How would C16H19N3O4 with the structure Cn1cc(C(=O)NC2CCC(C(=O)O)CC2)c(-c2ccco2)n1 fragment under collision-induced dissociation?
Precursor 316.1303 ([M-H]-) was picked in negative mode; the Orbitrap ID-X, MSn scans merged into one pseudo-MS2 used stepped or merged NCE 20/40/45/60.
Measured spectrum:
BEGIN PEAKS
(316.1303 100)
(132.0328 67)
(147.0561 34)
(124.0768 33)
(162.0672 21)
(168.0665 17)
(49.0082 17)
(147.0438 15)
END PEAKS
